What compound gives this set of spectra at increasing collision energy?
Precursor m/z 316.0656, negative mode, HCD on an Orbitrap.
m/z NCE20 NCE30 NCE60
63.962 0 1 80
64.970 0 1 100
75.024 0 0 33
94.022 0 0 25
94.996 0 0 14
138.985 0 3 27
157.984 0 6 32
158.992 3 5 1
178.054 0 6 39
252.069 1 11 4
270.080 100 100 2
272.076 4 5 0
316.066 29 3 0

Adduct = [M-H]-
Formula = C13H16FNO5S
Smiles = c1c(C(=O)O)ccc(S(=O)(=O)N2CCC(OC)CC2)c1F
